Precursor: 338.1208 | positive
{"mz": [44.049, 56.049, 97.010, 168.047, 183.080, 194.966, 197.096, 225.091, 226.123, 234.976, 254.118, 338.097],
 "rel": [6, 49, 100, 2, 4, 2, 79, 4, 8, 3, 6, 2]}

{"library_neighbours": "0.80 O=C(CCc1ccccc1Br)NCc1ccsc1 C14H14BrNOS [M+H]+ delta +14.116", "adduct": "[M+H]+", "neutral_mass": "337.1136", "candidate_formulas": "C11H23Cl2F2N3O2 (0.0 ppm), C20H19NO2S (-0.4 ppm), C17H20FNO3S (-3.8 ppm); 30 CHNOPSFCl formulas within 5 ppm", "formula": "C20H19NO2S", "rdbe": "12", "smiles": "CC(Oc1ccc(-c2ccccc2)cc1)C(=O)NCc1cccs1", "instrument": "Orbitrap ID-X", "collision_energy": "NCE 20"}
